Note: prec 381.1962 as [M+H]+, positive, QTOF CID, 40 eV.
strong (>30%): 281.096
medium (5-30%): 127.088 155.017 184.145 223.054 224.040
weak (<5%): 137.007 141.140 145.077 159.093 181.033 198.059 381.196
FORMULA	C18H28N4O3S
SMILES	CC(CN1CCN(C)CC1)NC(=O)N1CCS(=O)(=O)c2ccccc2C1
